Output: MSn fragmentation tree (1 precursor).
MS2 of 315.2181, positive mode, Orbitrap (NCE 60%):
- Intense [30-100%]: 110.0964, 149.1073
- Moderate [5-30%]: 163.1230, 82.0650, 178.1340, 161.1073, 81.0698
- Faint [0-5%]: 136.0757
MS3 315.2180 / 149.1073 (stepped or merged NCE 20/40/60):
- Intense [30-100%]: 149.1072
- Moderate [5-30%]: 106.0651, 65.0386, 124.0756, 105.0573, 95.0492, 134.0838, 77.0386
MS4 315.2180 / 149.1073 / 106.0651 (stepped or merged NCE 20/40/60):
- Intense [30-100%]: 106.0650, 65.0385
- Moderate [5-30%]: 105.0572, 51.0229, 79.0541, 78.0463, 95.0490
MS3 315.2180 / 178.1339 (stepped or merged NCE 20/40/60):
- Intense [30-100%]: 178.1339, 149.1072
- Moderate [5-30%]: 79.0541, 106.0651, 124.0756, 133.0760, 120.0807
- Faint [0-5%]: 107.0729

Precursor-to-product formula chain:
C18H27N4O+, minus C9H14N2O gives C9H13N2+, minus C2H5N gives C7H8N+
C18H27N4O+, minus C8H11NO gives C10H16N3+
adduct: [M+H]+
formula: C18H26N4O
smiles: CN(C)c1nccc2c1CN(C(=O)C13CCCC1NCC3)CC2
